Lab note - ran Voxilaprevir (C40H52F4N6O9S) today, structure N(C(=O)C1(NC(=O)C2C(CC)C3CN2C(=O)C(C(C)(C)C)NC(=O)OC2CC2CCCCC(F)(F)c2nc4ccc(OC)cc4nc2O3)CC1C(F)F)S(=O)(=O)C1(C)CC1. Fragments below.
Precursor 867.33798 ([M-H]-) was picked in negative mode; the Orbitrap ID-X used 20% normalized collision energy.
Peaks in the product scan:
| m/z | rel. int. | ion |
|---|---|---|
| 79.98083 | 2 | H2NO2S- |
| 134.02753 | 100 | C4H8NO2S- |
| 337.13588 | 28 |  |
| 867.33496 | 5 | C40H51F4N6O9S- |
